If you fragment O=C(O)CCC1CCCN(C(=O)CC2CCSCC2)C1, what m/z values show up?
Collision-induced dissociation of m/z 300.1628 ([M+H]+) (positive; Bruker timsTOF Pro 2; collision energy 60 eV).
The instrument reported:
65.039 8
67.056 4
70.064 3
71.049 4
73.010 8
77.038 9
79.054 19
81.070 39
87.027 5
91.054 7
95.048 3
95.086 17
96.081 88
99.026 100
101.040 4
115.058 69
117.055 4
138.092 4
140.107 7
CCS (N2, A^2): 170.3
